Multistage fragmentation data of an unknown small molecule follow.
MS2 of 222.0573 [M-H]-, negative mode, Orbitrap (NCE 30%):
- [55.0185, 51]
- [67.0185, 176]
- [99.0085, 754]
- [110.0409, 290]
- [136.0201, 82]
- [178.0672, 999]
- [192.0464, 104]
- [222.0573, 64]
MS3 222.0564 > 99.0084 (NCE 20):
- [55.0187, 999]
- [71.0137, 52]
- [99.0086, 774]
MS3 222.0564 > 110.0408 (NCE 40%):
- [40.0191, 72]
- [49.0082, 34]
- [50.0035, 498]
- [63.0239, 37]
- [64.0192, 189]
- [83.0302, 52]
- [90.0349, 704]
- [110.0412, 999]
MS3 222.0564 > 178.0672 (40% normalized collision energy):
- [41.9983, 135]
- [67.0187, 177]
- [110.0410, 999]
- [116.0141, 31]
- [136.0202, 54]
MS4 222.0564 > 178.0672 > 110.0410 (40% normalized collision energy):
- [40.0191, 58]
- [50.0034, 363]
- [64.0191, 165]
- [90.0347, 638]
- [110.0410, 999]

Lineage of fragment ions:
C11H9FNO3- -(C7H6FN)-> C4H3O3-
C11H9FNO3- -(C5H4O3)-> C6H5FN-
C11H9FNO3- -(CO2)-> C10H9FNO- -(C4H4O)-> C6H5FN-
1. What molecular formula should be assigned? C11H10FNO3
2. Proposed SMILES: O=C(O)C1CC(=O)N(c2ccc(F)cc2)C1
